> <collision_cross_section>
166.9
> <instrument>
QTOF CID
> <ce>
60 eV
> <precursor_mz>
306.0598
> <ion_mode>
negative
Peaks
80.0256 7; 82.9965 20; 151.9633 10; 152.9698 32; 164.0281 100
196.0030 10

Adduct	[M-H]-
Neutral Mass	307.0674
Precursor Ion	C11H12N7S2-
Fragments	164.0281 C7H6N3S-, 82.9965 C4H3S-, 80.0256 C3H2N3-
Formula	C11H13N7S2
Rdbe	9
Groups	thioether, thiophene
Smiles	Cn1c(SCCCc2nnn[nH]2)nnc1-c1cccs1
